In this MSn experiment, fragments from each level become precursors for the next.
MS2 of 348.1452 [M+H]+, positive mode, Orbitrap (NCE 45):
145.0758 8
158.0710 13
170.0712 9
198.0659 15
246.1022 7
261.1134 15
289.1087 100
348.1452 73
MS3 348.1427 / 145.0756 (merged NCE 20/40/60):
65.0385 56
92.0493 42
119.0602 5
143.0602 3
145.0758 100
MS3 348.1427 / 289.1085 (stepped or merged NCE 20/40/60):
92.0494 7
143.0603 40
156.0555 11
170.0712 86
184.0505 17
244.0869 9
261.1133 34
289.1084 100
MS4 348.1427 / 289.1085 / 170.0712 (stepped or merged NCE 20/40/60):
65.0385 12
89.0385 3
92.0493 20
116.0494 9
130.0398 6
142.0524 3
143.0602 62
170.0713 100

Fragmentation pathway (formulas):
C19H18N5O2+, minus C10H9N3O2 gives C9H9N2+
C19H18N5O2+, minus C2H5NO gives C17H13N4O+, minus C7H5NO gives C10H8N3+
{"formula": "C19H17N5O2", "smiles": "CNC(=O)c1cccc(N2CC(O)=C(c3nc4ccccc4[nH]3)C2=N)c1", "name": "3-[3-(1H-benzimidazol-2-yl)-4-hydroxy-2-imino-2,5-dihydro-1H-pyrrol-1-yl]-N-methylbenzamide"}
